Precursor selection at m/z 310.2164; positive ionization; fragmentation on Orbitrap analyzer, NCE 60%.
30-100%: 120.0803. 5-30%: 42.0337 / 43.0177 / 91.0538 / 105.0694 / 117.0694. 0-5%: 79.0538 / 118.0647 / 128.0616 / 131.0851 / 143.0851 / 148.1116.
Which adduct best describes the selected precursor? [M+H]+. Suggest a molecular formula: C21H27NO. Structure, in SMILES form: CC1C(c2ccccc2)N(C)C(c2ccccc2)C(C)C1(C)O. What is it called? 1,3,4,5-tetramethyl-2,6-diphenylpiperidin-4-ol.
